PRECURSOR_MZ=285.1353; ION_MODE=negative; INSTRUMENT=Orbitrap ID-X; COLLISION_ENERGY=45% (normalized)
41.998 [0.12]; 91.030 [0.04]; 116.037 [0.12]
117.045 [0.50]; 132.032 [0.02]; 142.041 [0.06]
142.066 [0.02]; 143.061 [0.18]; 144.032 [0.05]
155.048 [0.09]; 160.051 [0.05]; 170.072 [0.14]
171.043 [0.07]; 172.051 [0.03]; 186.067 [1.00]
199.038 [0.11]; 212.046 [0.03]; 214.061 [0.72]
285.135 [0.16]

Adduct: [M-H]-
Formula: C15H18N4O2
Precursor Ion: C15H17N4O2-
Neutral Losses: C4H9N (pyrrolidine) to 214.061
Smiles: CC(NC(=O)c1ccc2cn[nH]c2c1)C(=O)N1CCCC1
